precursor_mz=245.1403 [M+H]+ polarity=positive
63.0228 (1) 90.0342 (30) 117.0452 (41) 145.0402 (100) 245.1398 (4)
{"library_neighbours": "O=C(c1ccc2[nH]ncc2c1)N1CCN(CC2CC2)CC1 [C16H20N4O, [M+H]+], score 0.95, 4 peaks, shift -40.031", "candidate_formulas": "C10H17FN4O2 (-2.2 ppm), C13H16N4O (+2.5 ppm), C11H21N2O2P (-4.3 ppm), C13H24S2 (+4.4 ppm), C7H18F2N4O3 (-6.9 ppm); 9 CHNOPSFCl formulas within 10 ppm", "formula": "C13H16N4O", "fragments": "145.0402 C8H5N2O+, 117.0452 C7H5N2+", "groups": "amide, secondary amine, benzene ring, piperazine, pyrazole", "smiles": "c1c(C(=O)N2CCNCC2C)ccc2[nH]ncc12", "instrument": "Bruker timsTOF Pro 2", "collision_energy": "20/40/60 eV combined", "ccs": "158.1"}
